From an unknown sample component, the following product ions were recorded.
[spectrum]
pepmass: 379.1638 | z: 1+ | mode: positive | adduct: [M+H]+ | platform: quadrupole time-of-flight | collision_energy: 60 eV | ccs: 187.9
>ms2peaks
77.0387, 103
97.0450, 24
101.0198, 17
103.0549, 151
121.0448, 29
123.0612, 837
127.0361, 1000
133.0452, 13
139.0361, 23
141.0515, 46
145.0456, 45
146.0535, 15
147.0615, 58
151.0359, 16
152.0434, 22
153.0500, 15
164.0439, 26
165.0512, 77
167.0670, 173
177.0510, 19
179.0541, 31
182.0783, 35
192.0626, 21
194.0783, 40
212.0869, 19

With [M+H]+ as the ion type, we get M = 379.1638 - 1.0073 = 378.1565.
Mass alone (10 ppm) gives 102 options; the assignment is C20H21F3N2O2, error +2.7 ppm, RDBE 10.
Fragments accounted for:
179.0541 C10H7F2N+, loss of C10H15FNO2
167.0670 C10H9F2+, loss of C10H13FN2O2
165.0512 C10H7F2+, loss of C10H15FN2O2
141.0515 C8H7F2+, loss of C12H15FN2O2
77.0387 C6H5+, loss of C14H17F3N2O2; phenyl
Interpreted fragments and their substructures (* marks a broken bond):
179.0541 *C1CC(c2cc(F)ccc2F)N(*)C1
141.0515 *CC(*)c1cc(F)ccc1F
We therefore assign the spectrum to Cc1ccc(CNC(=O)CN2CC(O)CC2c2cc(F)ccc2F)cc1F, a compound of formula C20H21F3N2O2.
